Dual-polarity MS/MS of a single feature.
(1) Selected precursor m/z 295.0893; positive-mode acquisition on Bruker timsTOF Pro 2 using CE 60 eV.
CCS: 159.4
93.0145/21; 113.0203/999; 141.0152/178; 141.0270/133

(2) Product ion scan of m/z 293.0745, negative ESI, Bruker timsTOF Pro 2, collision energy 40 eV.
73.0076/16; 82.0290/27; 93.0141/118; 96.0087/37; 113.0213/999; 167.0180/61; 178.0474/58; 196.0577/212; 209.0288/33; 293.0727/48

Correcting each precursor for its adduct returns 294.0820 from 295.0893 as [M+H]+; 294.0818 from 293.0745 as [M-H]-.
{"formula": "C14H12F2N2O3", "fragments": "from the [M-H]- precursor, 196.0577 C10H8F2NO-, 178.0474 C10H6F2N-, 113.0213 C6H3F2-, 96.0087 C4H2NO2-, 93.0141 C6H2F-", "smiles": "O=C1CC(N(C(=O)c2ccc(F)c(F)c2)C2CC2)C(=O)N1"}
